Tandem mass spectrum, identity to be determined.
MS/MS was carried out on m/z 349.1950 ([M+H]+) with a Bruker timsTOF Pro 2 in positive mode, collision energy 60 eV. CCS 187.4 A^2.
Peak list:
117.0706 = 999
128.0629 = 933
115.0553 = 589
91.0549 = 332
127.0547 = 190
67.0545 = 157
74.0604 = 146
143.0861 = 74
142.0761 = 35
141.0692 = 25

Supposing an [M+H]+ ion, M works out to 349.1950 - 1.0073 = 348.1877 Da.
Taking C19H28N2O2S from the 43 candidates at 10 ppm (+1.6 ppm error, RDBE 7).
Given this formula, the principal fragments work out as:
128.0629 C10H8+, loss of C9H21N2O2S
127.0547 C10H7+, loss of C9H22N2O2S
117.0706 C9H9+, loss of C10H20N2O2S
115.0553 C9H7+, loss of C10H22N2O2S
91.0549 C7H7+, loss of C12H22N2O2S; benzyl/tropylium
Pieces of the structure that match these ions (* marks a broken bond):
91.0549 *C(*)c1ccccc1
Taken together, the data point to CCSC1CCC(NC(=O)NC2CCOC(c3ccccc3)C2)C1 (C19H28N2O2S).
